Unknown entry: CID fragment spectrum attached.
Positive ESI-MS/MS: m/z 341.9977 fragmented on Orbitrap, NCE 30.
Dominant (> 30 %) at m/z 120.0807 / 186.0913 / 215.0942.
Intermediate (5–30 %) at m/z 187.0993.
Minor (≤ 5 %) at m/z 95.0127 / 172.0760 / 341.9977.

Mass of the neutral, [M+H]+ basis: 341.9977 - 1.0073 = 340.9904 Da
Elemental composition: C13H12INO2, -2.5 ppm, RDBE 8.
Product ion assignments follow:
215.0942 C13H13NO2+, loss of an iodine radical (I)
187.0993 C12H13NO+, loss of CIO
186.0913 C12H12NO+, loss of CHIO
120.0807 C8H10N+, loss of C5H3IO2
95.0127 C5H3O2+, loss of C8H10IN
Note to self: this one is Cc1cc(NC(=O)c2ccco2)c(C)cc1I, C13H12INO2.
Remember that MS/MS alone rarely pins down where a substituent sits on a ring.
